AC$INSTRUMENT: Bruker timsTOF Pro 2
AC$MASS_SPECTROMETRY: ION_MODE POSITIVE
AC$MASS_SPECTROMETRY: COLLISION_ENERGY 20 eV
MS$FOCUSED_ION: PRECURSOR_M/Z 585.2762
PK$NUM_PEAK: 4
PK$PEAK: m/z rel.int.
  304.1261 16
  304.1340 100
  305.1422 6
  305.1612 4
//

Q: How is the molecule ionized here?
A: [2M+Na]+
Q: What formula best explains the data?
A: C15H20FNO3
Q: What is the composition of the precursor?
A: C30H40F2N2NaO6+
